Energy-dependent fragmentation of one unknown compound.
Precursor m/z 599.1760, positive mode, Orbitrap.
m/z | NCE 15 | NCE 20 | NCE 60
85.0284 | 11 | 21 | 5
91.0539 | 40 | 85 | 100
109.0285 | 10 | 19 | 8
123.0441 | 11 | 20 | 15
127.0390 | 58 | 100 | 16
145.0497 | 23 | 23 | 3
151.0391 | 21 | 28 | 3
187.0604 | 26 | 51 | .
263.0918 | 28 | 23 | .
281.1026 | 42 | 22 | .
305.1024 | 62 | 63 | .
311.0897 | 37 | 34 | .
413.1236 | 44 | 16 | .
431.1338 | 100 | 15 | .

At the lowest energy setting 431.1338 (C22H23O9+) is the base peak; at the highest, 91.0539 (C7H7+) is.
Adduct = [M+H]+
Fragments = 431.1338 C22H23O9+; 413.1236 C22H21O8+; 305.1024 C16H17O6+; 281.1026 C14H17O6+; 263.0918 C14H15O5+; 187.0604 C8H11O5+; 151.0391 C8H7O3+; 145.0497 C6H9O4+
Formula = C30H30O13
Class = Lipids and lipid-like molecules / Saccharolipids
Smiles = O=C1C=CC(O)(CC(=O)OCC2OC(OC(=O)CC3(O)C=CC(=O)C=C3)C(OC(=O)Cc3ccccc3)C(O)C2O)C=C1
Name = Jacaglabroside b
